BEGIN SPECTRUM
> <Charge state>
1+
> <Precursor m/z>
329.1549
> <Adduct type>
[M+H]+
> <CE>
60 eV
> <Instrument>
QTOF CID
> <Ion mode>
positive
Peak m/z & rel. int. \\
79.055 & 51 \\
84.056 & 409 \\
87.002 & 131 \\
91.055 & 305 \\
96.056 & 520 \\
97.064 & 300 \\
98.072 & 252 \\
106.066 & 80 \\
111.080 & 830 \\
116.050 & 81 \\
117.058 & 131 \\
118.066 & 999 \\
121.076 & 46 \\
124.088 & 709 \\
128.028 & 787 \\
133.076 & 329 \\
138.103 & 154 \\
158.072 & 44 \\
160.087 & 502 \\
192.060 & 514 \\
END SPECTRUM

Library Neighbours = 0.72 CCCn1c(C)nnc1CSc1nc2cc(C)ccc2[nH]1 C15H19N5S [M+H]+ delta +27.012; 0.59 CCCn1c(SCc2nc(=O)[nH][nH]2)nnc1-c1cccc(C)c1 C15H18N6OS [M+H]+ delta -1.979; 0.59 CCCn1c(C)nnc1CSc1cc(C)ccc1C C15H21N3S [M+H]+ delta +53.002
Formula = C16H20N6S
Smiles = CCCn1c(C)nnc1CSc1nnc(-c2ccc(C)cc2)[nH]1
Name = 3-methyl-5-({[5-(4-methylphenyl)-4H-1,2,4-triazol-3-yl]sulfanyl}methyl)-4-propyl-4H-1,2,4-triazole
